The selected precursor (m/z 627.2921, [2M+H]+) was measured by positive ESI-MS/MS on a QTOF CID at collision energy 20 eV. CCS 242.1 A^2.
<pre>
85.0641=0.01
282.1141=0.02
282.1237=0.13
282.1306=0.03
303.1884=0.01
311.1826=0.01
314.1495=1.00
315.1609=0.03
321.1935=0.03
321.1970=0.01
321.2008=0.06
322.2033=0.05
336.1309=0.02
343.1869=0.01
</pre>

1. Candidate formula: C17H19N3O3
2. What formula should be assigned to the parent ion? C34H39N6O6+
3. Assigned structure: COC(c1nc(-c2cccc(N3CCCC3=O)c2)no1)C1CC1
